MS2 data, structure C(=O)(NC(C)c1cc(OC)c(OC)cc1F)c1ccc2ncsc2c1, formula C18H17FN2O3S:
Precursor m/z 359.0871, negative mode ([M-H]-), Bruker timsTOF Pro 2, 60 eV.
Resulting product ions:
75.023 -> 9 / 105.034 -> 15 / 125.005 -> 100 / 133.017 -> 10 / 134.008 -> 97 / 135.045 -> 26 / 140.028 -> 24 / 152.016 -> 14 / 159.003 -> 26 / 167.039 -> 13 / 222.024 -> 13 / 237.050 -> 43 / 238.022 -> 15 / 266.019 -> 68 / 267.000 -> 21 / 294.011 -> 13
Collision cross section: 189.1
